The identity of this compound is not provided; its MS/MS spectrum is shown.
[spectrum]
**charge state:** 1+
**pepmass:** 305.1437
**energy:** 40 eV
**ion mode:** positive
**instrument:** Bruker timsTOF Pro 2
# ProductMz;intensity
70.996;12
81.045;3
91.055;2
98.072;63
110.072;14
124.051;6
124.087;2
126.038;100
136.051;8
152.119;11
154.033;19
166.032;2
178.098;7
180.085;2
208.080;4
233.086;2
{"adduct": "[M+H]+", "formula": "C15H20N4OS", "smiles": "CCc1nc(CC(=O)Nc2c(C)cnn2CC2CC2)cs1"}
